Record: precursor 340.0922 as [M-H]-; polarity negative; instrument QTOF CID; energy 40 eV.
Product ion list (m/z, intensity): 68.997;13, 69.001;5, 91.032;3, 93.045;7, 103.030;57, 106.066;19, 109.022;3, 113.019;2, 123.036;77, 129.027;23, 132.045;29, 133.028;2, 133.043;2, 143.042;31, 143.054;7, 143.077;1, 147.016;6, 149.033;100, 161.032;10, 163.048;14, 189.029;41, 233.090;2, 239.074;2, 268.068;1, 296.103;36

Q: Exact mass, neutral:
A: 341.0987
Q: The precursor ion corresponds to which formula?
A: C15H13F3N3O3-
Q: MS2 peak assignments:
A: 296.103 C14H13F3N3O-; 189.029 C7H4F3N2O-; 149.033 C5H4F3N2-; 143.042 C6H5F2N2-; 132.045 C8H6NO-; 129.027 C5H3F2N2-; 123.036 C6H4FN2-; 103.030 C6H3N2-
Q: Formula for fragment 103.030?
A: C6H3N2-
Q: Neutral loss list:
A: CO2 (carbon dioxide) to 296.103
Q: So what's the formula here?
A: C15H14F3N3O3
Q: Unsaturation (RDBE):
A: 9
Q: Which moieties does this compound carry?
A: carboxylic acid, amide, benzene ring, pyrazole, trifluoromethyl
Q: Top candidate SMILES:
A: c1(NC(=O)Cn2cc(C)c(C(F)(F)F)n2)cccc(CC(=O)O)c1
